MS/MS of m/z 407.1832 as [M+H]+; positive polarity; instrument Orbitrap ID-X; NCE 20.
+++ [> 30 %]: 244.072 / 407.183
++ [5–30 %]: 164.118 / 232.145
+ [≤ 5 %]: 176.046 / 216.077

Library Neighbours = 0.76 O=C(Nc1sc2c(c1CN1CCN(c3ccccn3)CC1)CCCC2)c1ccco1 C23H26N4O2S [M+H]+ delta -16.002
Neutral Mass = 406.1753
Formula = C21H22N6O3
Class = Organoheterocyclic compounds > Diazinanes > Piperazines
Groups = amide, pyridine, piperazine, furan
Name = 7-{4-OXO-4-[4-(2-PYRIDYL)PIPERAZINO]BUTYL}FURO[2',3':4,5]PYRROLO[1,2-D][1,2,4]TRIAZIN-8(7H)-ONE
Smiles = O=C(CCCn1ncn2c(cc3occc32)c1=O)N1CCN(c2ccccn2)CC1
